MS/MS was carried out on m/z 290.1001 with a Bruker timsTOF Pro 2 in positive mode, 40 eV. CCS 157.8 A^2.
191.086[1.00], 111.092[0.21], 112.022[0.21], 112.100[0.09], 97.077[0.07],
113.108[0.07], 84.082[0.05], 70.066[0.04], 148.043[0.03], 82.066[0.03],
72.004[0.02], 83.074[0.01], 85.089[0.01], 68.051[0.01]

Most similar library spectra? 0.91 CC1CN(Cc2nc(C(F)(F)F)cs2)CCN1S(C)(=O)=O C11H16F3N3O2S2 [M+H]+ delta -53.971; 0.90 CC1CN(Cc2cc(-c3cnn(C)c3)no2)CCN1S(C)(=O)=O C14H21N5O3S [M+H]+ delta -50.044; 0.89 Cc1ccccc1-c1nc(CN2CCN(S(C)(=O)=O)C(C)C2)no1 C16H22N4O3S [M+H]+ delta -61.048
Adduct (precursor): [M+H]+
MolecularFormula: C11H19N3O2S2
What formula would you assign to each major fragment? 191.086 C7H15N2O2S+; 113.108 C6H13N2+; 112.100 C6H12N2+; 112.022 C5H6NS+; 111.092 C6H11N2+; 97.077 C5H9N2+; 84.082 C5H10N+; 70.066 C4H8N+
Rings/DBs: 4
What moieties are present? tertiary amine, sulfonamide, piperazine, thiazole
Which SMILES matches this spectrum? Cc1csc(CN2CCN(S(C)(=O)=O)C(C)C2)n1
